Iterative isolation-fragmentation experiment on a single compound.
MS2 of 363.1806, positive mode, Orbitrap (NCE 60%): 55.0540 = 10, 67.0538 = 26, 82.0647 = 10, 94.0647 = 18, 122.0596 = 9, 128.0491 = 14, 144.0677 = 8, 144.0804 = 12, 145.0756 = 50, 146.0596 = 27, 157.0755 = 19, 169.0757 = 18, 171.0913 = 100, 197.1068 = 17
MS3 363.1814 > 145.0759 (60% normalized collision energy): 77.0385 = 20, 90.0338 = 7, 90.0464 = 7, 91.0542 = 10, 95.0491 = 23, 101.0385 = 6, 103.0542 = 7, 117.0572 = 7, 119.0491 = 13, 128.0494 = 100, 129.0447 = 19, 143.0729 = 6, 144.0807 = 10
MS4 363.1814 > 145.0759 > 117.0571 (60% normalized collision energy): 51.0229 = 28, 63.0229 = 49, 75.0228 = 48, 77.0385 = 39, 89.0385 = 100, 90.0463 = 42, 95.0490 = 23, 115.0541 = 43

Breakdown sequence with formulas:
C21H23N4O2+ -(C12H14N2O2)-> C9H9N2+ -(CH2N)-> C8H7N+
Q: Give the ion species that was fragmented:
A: [M+H]+
Q: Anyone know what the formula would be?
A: C21H22N4O2
Q: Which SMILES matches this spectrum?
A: O=C(c1onc2c1CCCC2)N1CCN(c2ccc3ccccc3n2)CC1
